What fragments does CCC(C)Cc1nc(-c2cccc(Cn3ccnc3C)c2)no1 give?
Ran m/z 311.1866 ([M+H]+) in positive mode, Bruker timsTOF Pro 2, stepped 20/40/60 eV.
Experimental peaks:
HIGH: 311.188, 229.135
MID: 132.045, 131.061, 116.050
LOW: 104.052, 102.047, 77.040
